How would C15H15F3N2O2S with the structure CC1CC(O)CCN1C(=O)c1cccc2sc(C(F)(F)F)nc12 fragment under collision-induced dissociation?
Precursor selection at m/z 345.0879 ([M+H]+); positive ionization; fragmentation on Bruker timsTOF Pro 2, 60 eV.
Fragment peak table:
Ion m/z  Abund  Ion
106.9952  17
132.9984  54  C7H3NS+
181.9875  3  C8H2F2NS+
201.9937  100  C8H3F3NS+
229.9927  62
CCS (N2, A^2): 171.3
